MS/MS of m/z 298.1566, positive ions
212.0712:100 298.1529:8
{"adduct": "[M+H]+", "neutral_mass": "297.1477", "formula": "C17H19N3O2", "smiles": "NC1CCN(C(=O)c2ccc(OCc3ccccn3)cc2)C1", "instrument": "Bruker timsTOF Pro 2", "collision_energy": "20 eV", "ccs": "174.9"}
